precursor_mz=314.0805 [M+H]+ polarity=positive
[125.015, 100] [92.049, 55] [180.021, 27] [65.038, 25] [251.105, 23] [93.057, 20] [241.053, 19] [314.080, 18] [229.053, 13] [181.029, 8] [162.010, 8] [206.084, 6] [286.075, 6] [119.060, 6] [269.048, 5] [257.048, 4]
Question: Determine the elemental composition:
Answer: C15H12ClN5O
Question: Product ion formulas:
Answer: 125.015 C7H6Cl+
Question: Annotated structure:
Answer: O=C(NCc1ccccc1Cl)c1nnn(-c2ccccc2)n1
Question: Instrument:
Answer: Orbitrap ID-X
Question: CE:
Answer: NCE 15/20/60 merged
